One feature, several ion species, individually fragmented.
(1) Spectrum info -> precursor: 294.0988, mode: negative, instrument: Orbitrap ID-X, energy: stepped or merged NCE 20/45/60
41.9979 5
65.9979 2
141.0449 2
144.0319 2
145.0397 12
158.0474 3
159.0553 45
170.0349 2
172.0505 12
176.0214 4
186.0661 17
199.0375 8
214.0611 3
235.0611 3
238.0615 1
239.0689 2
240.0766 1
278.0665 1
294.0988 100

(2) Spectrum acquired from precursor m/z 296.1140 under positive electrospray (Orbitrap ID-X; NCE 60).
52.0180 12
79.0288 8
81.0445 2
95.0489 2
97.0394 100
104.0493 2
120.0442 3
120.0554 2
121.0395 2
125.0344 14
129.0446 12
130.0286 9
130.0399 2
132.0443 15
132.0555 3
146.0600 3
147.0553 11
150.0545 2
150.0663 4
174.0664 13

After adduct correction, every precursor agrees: 295.1061 from 294.0988 as [M-H]-; 295.1067 from 296.1140 as [M+H]+.
Question: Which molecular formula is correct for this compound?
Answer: C15H13N5O2
Question: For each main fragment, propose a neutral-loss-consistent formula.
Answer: from the [M+H]+ precursor, 174.0664 C9H8N3O+, 147.0553 C8H7N2O+, 130.0286 C8H4NO+, 129.0446 C8H5N2+, 52.0180 C3H2N+
Question: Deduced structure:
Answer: O=c1nc(CN(C)C(=O)c2cnccn2)[nH]c2ccccc12
